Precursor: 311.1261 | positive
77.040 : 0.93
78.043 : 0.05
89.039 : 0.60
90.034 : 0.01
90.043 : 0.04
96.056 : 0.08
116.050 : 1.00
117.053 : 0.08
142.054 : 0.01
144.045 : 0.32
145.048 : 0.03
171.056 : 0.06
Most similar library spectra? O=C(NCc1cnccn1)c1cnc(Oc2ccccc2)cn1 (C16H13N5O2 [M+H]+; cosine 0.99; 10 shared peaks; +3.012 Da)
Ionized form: [M+H]+
Formulas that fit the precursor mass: C15H14N6O2 (+3.2 ppm), C10H15ClN10 (+6.0 ppm), C14H24ClFO2S (+6.0 ppm); 47 CHNOPSFCl formulas within 10 ppm
Write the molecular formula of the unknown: C15H14N6O2
Fragmentation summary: 171.056 C10H7N2O+; 96.056 C4H6N3+; 77.040 C6H5+
Which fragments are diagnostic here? 77.040 = phenyl
Annotated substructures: amide; benzene ring
2D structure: Cc1n[nH]c(CNC(=O)c2cnc(Oc3ccccc3)cn2)n1
Instrument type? Bruker timsTOF Pro 2
Energy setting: 60 eV
CCS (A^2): 181.4
